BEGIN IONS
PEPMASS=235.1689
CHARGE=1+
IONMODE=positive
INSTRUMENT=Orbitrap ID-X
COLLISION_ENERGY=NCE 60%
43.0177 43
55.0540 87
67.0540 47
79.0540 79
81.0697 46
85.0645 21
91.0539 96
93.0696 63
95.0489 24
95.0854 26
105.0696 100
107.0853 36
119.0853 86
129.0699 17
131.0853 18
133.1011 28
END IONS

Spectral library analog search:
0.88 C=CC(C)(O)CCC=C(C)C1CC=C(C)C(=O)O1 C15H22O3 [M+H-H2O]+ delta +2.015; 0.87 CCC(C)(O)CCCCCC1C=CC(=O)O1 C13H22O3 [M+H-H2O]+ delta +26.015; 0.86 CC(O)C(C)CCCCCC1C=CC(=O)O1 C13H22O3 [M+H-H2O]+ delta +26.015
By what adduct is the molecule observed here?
[M+H-H2O]+
Formula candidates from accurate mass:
C15H24O3 (-1.4 ppm), C8H24N6OS (-4.1 ppm), C8H21FN6O2 (+4.7 ppm); 6 CHNOPSFCl formulas within 5 ppm
What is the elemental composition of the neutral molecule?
C15H24O3
So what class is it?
Fatty acids and conjugates
Identify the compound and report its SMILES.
C=C(C=CC(CCC(=O)O)C(C)C)CCC(C)=O
State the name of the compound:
(4S)-7-methylidene-10-oxo-4-(propan-2-yl)undec-5-enoic acid
